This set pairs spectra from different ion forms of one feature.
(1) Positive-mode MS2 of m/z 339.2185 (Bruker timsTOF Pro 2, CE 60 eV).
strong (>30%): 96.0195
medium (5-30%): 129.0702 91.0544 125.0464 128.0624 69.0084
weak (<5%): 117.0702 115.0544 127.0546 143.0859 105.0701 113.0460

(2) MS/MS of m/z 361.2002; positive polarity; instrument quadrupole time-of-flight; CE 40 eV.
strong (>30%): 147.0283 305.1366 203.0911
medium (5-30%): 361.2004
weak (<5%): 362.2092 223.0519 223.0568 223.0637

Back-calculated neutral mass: 338.2112 from 339.2185 as [M+H]+, 338.2110 from 361.2002 as [M+Na]+.
formula: C20H26N4O
fragments: from the [M+H]+ precursor, 129.0702 C10H9+; 128.0624 C10H8+; 125.0464 C4H5N4O+; 96.0195 C3H2N3O+; 91.0544 C7H7+
smiles: CC(C)(C)n1cnc(C(=O)N2CC3(CCCC3)C2c2ccccc2)n1
